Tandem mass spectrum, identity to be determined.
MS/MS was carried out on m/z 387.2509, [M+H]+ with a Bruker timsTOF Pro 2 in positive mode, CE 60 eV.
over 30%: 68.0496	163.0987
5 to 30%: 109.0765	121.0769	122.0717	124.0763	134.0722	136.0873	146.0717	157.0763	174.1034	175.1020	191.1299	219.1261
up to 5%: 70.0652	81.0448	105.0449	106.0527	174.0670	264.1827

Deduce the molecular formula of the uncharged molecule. C20H30N6O2. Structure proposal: c1(C(=O)N(C)C)nc(C)c(C)c(N2CCC(NCc3c(C)noc3CC)C2)n1.
